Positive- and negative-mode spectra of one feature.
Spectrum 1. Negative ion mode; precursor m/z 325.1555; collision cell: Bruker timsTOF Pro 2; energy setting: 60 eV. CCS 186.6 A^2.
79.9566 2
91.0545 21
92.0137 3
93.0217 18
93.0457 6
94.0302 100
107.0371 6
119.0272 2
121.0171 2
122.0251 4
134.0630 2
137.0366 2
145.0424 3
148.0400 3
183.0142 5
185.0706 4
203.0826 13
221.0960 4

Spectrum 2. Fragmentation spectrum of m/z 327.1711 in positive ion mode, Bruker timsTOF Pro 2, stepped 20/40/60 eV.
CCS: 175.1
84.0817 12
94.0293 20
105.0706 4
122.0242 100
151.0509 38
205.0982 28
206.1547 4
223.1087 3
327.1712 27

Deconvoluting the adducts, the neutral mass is 326.1628 from 325.1555 as [M-H]-; 326.1638 from 327.1711 as [M+H]+.
Formula	C19H22N2O3
Fragments	from the [M-H]- precursor, 203.0826 C11H11N2O2-; 94.0302 C5H4NO-; 93.0457 C5H5N2-; 93.0217 C5H3NO-; 91.0545 C7H7-
Smiles	O=C(c1cccnc1O)N1CCC(OCCc2ccccc2)CC1
Name	3-[4-(2-phenylethoxy)piperidine-1-carbonyl]pyridin-2-ol
